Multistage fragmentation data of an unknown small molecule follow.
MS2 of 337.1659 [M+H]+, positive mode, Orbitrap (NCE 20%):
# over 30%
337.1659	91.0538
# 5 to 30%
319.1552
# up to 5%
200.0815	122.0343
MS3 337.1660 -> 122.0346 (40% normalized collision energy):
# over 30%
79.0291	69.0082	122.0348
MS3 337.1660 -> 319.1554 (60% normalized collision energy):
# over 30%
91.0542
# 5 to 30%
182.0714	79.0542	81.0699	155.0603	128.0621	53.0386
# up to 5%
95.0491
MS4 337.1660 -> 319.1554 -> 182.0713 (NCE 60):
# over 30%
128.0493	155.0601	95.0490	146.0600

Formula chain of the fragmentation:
C19H21N4O2+ -(C14H17NO)-> C5H4N3O+
C19H21N4O2+ -(H2O)-> C19H19N4O+ -(C8H11NO)-> C11H8N3+
formula	C19H20N4O2
smiles	O=C(Nc1ccn(Cc2ccccc2)n1)c1noc2c1CCCCC2
name	N-(1-benzyl-1H-pyrazol-3-yl)-4H,5H,6H,7H,8H-cyclohepta[d][1,2]oxazole-3-carboxamide
